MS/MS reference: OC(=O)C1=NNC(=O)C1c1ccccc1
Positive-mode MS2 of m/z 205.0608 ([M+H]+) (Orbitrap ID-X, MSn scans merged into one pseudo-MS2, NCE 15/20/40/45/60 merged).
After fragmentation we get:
big peaks (over 30%): m/z 187.0504 / 205.0617
mid-size peaks (5 to 30%): m/z 89.0384 / 95.0490 / 104.0493 / 114.0336 / 116.0493 / 132.0442
